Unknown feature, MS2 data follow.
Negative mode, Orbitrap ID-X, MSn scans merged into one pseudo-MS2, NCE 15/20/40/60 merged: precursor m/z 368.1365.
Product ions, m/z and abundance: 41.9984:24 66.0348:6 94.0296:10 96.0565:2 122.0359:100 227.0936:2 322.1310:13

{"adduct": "[M+HCOO]-", "neutral_mass": "323.1382", "precursor_ion": "C18H18N5O4-", "fragments": "322.1310 C17H16N5O2-; 122.0359 C5H4N3O-; 41.9984 CNO-", "neutral_losses": "CH2O2 (formic acid from the adduct) to 322.1310", "diagnostic_ions": "41.9984 = cyanate", "formula": "C17H17N5O2", "rdbe": "12", "groups": "urea; benzene ring; pyridine; pyrazole", "smiles": "Cc1cn[nH]c1NC(=O)Nc1ccc(Cn2ccccc2=O)cc1"}
